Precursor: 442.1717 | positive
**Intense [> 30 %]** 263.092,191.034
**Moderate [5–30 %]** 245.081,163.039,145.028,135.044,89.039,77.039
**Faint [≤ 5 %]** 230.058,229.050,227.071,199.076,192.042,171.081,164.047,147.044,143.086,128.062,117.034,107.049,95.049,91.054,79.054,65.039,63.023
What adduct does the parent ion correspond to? [M+NH4]+. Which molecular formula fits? C20H24O10. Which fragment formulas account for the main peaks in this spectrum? 263.092 C14H15O5+, 245.081 C14H13O4+, 229.050 C13H9O4+, 192.042 C10H8O4+, 191.034 C10H7O4+, 163.039 C9H7O3+, 145.028 C9H5O2+, 77.039 C6H5+. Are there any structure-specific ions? 91.054 = benzyl/tropylium, 77.039 = phenyl. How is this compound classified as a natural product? Shikimates and Phenylpropanoids; Coumarins; Furocoumarins. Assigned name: Rutarin. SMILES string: CC(C)(O)C1Cc2cc3ccc(=O)oc3c(OC3OC(CO)C(O)C(O)C3O)c2O1. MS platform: Orbitrap ID-X, MSn scans merged into one pseudo-MS2. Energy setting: NCE 15/20/40/60 merged.
